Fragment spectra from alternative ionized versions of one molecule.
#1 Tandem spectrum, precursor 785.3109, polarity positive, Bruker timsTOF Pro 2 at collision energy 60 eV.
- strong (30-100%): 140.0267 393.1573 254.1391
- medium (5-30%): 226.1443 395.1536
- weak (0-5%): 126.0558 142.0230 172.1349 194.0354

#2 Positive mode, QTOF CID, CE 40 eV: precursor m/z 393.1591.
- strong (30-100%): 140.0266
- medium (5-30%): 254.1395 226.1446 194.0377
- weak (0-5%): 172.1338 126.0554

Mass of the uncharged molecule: 392.1518 from 785.3109 as [2M+H]+; 392.1518 from 393.1591 as [M+H]+.
formula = C20H25ClN2O4
fragments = from the [M+H]+ precursor, 254.1395 C13H20NO4+, 226.1446 C12H20NO3+, 194.0377 C10H9ClNO+, 140.0266 C7H7ClN+
smiles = Clc1ccccc1N1CC(C(=O)N2CCOCC3(CCOCC3)C2)CC1=O
